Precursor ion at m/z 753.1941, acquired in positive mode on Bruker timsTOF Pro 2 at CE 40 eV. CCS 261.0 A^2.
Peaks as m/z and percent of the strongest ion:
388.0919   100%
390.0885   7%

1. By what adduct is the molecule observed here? [2M+Na]+
2. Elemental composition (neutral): C14H18F3N3O3S
